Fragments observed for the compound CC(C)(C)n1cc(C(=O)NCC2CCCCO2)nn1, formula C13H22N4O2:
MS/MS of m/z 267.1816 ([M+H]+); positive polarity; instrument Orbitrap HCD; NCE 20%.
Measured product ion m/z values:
57.0699[0.027] C4H9+, 81.0698[0.056] C6H9+, 98.0964[0.066] C6H12N+, 99.0804[0.030] C6H11O+, 113.0458[0.026] C3H5N4O+, 127.1229[0.093], 138.0914[0.055], 140.1070[0.043], 155.1179[0.031], 183.1130[0.056], 211.1191[1.000] C9H15N4O2+, 267.1819[0.248] C13H23N4O2+
